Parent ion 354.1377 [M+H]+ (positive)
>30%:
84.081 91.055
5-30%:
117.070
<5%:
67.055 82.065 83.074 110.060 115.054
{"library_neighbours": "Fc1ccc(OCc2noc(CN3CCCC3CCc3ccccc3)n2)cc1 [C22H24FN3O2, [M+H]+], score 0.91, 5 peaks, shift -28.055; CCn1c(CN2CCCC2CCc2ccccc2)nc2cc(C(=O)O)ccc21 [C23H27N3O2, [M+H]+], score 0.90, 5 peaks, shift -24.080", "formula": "C17H23NO5S", "smiles": "C(=O)(O)C1CCCCN1C(=O)CS(=O)(=O)CCCc1ccccc1", "instrument": "Bruker timsTOF Pro 2", "collision_energy": "60 eV", "ccs": "177.1"}
